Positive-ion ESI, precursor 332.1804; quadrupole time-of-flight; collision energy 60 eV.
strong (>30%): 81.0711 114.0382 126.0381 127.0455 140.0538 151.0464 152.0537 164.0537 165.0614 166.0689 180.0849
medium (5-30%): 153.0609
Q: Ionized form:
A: [M+H]+
Q: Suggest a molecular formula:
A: C18H25N3OS
Q: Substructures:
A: amide; nitrile; piperidine; thiazole
Q: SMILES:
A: Cc1nc(C2CCCN(C(=O)C3(C#N)CCCCC3)C2)sc1C
